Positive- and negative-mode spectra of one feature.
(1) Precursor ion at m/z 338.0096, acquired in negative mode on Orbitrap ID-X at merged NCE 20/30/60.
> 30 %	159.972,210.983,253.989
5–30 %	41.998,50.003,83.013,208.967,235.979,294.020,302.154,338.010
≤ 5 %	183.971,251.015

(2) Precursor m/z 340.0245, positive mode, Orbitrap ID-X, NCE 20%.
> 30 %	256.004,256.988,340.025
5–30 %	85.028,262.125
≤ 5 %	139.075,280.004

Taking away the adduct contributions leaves 339.0169 from 338.0096 as [M-H]-; 339.0172 from 340.0245 as [M+H]+.
FORMULA	C14H11Cl2N3O3
FRAGMENTS	from the [M-H]- precursor, 294.020 C13H10Cl2N3O-, 253.989 C10H6Cl2N3O-, 210.983 C9H5Cl2N2-, 50.003 C3N-, 41.998 CNO-
SMILES	O=C1CC(NC(=O)c2cn(-c3ccc(Cl)c(Cl)c3)cn2)CO1
